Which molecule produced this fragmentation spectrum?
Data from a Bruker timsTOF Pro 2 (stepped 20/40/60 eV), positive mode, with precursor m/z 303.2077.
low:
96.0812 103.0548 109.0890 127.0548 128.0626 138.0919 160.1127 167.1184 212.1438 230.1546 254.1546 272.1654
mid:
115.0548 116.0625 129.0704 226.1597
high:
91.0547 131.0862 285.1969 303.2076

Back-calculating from [M+H]+, 303.2077 - 1.0073 yields a neutral mass of 302.2004 Da.
Only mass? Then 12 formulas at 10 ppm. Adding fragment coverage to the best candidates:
C18H26N2O2 +3.3 ppm, 99%
C11H23FN8O +8.4 ppm, 61%
C13H24F2N6 -8.7 ppm, 39%
Formula C18H26N2O2 matches the most product ion signal (+3.3 ppm, 7 rings plus double bonds).
Candidate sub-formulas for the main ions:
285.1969 C18H25N2O+, loss of water (H2O)
226.1597 C16H20N+, loss of C2H7NO2
131.0862 C10H11+, loss of C8H16N2O2
116.0625 C9H8+, loss of C9H19N2O2
91.0547 C7H7+, loss of C11H20N2O2; benzyl/tropylium
Pretty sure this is N1(CCC=Cc2ccccc2)CCCC(O)(CC(=O)NC)C1 - formula checks out as C18H26N2O2.
